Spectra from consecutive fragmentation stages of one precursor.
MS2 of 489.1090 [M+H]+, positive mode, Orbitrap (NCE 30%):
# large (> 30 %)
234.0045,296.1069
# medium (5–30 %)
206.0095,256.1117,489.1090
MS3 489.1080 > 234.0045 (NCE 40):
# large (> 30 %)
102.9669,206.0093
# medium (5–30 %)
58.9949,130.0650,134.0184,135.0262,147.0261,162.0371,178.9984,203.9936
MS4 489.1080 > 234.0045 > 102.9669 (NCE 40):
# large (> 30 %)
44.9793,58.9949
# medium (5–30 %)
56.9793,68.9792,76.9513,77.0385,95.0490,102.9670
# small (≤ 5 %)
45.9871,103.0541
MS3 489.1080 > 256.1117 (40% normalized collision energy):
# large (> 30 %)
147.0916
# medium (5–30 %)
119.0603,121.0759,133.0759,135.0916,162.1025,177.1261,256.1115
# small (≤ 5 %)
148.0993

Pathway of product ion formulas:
C22H25N4O3S3+ -(C11H17N3O2S)-> C11H8NOS2+
C22H25N4O3S3+ -(C11H7NOS2)-> C11H18N3O2S+
- Molecular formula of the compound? C22H24N4O3S3
- Structure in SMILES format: CS(=O)(=O)N1CCN(c2ccccc2NC(=O)CSc2nc(-c3ccccc3)cs2)CC1
